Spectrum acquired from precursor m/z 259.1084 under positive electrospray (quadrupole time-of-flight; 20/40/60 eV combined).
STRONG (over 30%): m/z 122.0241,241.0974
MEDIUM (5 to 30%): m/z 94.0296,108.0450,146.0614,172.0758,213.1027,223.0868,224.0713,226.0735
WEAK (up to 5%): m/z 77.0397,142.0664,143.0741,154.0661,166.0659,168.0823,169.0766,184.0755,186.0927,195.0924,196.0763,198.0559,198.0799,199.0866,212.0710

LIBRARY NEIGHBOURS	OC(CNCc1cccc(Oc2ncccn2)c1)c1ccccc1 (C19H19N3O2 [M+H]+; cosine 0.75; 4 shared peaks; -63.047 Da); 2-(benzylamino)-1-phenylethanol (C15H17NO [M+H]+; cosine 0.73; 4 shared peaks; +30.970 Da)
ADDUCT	[M+H]+
NEUTRAL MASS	258.1004
CANDIDATE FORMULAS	C14H14N2O3 (+2.6 ppm), C11H21ClF2S (-3.6 ppm), C10H18F3O2P (+5.7 ppm); 25 CHNOPSFCl formulas within 10 ppm
FORMULA	C14H14N2O3
FRAGMENTS	241.0974 C14H13N2O2+; 224.0713 C14H10NO2+; 213.1027 C13H13N2O+; 122.0241 C6H4NO2+; 94.0296 C5H4NO+
NAME	N-[5-(hydroxymethyl)-2-methylphenyl]-2-oxo-1,2-dihydropyridine-4-carboxamide
SMILES	Cc1ccc(CO)cc1NC(=O)c1cc[nH]c(=O)c1
